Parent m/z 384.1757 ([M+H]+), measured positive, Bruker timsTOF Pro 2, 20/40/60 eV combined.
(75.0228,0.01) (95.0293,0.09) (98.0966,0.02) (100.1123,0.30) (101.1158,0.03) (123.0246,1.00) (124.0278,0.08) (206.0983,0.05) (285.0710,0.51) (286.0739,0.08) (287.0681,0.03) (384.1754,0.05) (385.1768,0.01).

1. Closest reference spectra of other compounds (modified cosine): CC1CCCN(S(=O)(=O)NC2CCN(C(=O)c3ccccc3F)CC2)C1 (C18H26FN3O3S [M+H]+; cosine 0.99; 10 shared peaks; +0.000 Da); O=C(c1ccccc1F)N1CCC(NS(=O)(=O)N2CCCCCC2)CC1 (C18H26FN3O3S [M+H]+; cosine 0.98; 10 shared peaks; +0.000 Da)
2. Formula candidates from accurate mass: C18H26FN3O3S (+1.4 ppm), C17H25N3O7 (-2.2 ppm), C15H22FN7O4 (-8.6 ppm), C16H34NO3PS2 (-8.7 ppm); 79 CHNOPSFCl formulas within 10 ppm
3. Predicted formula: C18H26FN3O3S
4. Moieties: amide, sulfonamide, benzene ring, piperidine, aryl fluoride
5. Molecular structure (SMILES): CC1CCCCN1S(=O)(=O)NC1CCN(C(=O)c2ccccc2F)CC1
